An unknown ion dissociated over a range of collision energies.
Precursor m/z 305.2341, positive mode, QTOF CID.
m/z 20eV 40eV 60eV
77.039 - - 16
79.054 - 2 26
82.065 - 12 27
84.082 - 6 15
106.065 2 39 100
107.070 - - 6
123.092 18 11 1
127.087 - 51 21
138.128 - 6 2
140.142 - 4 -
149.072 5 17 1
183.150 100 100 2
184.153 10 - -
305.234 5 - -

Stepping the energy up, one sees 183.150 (C10H19N2O+) lose its lead to 106.065 (C7H8N+).
Q: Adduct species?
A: [M+H]+
Q: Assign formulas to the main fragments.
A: 183.150 C10H19N2O+; 149.072 C8H9N2O+; 127.087 C6H11N2O+; 123.092 C7H11N2+; 106.065 C7H8N+; 84.082 C5H10N+; 82.065 C5H8N+; 79.054 C6H7+
Q: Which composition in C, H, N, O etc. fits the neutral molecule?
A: C17H28N4O
Q: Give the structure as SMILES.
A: Cc1cccnc1CNC(=O)NCC1CCN(CC(C)C)C1
